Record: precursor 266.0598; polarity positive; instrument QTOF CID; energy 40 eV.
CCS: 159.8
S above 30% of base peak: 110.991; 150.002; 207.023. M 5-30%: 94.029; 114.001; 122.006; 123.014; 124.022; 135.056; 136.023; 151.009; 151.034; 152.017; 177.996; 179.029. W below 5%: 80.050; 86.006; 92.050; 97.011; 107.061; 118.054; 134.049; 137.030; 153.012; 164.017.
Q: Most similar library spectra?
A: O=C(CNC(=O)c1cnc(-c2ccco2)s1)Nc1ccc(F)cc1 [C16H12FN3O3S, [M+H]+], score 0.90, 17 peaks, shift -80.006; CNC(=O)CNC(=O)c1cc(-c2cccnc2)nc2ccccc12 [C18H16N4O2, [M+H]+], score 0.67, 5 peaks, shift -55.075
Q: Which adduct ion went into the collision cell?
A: [M+H]+
Q: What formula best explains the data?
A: C11H11N3O3S
Q: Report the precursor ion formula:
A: C11H12N3O3S+
Q: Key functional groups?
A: amide; furan; thiazole
Q: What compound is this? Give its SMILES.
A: c1ccc(-c2ncc(C(=O)NCC(=O)NC)s2)o1
